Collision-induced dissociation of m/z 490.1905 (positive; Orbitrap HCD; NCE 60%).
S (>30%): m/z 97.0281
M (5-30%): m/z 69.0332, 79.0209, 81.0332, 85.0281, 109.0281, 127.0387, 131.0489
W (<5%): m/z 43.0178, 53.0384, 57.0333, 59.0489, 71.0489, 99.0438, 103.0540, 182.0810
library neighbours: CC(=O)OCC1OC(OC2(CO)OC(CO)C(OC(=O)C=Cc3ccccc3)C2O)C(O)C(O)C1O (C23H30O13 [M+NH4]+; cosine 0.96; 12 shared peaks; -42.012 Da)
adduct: [M+NH4]+
neutral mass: 472.1581
formula: C21H28O12
class: Cinnamic acid esters
smiles: O=C(C=Cc1ccccc1)OC1C(CO)OC(CO)(OC2OC(CO)C(O)C(O)C2O)C1O
